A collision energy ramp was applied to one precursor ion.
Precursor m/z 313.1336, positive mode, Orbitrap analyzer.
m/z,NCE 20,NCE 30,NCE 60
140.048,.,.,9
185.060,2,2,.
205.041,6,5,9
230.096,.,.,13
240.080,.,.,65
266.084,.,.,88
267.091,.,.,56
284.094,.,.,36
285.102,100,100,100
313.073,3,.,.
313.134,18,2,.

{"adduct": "[M+H]+", "fragments": "285.102 C19H13N2O+; 284.094 C19H12N2O+; 267.091 C19H11N2+; 266.084 C19H10N2+; 240.080 C18H10N+; 230.096 C17H12N+", "formula": "C21H16N2O", "smiles": "CCOc1nc2c(c(-c3ccccc3)c1C#N)Cc1ccccc1-2", "name": "2-ethoxy-4-phenyl-5H-indeno[1,2-b]pyridine-3-carbonitrile"}
